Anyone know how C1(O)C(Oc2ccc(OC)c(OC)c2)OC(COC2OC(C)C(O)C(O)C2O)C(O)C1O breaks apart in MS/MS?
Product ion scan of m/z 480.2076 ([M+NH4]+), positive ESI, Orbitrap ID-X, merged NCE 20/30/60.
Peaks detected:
MAJOR [> 30 %]: m/z 71.0489	85.0282	129.0546	147.0653	155.0704
MODERATE [5–30 %]: m/z 57.0333	75.0439	83.0490	123.0440	164.0920	167.0706	179.0707	221.0816	247.0971	265.1077	281.1029	283.1182	309.1185
MINOR [≤ 5 %]: m/z 69.0333	301.1291
